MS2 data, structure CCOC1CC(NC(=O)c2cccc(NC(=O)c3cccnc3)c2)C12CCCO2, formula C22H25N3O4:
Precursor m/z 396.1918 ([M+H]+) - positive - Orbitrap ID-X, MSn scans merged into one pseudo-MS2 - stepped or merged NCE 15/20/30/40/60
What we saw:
# Medium (5–30 %)
51.023 [C4H3+],108.081 [C7H10N+],170.060
# Tall (> 30 %)
78.034 [C5H4N+],106.029 [C6H4NO+],197.071 [C12H9N2O+],225.066 [C13H9N2O2+],350.149 [C20H20N3O3+]
